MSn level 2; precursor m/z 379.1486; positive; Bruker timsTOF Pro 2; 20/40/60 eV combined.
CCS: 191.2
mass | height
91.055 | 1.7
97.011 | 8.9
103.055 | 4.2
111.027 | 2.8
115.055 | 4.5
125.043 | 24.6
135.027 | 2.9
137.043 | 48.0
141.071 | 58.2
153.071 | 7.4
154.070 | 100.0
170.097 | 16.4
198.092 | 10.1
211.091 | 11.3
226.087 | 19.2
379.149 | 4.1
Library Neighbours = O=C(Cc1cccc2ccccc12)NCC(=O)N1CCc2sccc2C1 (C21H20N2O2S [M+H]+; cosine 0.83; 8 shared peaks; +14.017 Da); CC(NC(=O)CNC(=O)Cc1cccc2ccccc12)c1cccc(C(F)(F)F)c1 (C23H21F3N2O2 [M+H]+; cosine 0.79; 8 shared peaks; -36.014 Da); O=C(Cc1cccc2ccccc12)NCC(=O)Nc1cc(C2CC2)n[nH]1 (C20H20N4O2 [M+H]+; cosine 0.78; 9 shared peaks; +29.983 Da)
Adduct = [M+H]+
Formula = C22H22N2O2S
Fragments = 154.070 C8H12NS+; 141.071 C11H9+; 137.043 C8H9S+
Smiles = CC1c2ccsc2CCN1C(=O)CNC(=O)Cc1cccc2ccccc12
Name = N-(2-{4-methyl-4H,5H,6H,7H-thieno[3,2-c]pyridin-5-yl}-2-oxoethyl)-2-(naphthalen-1-yl)acetamide
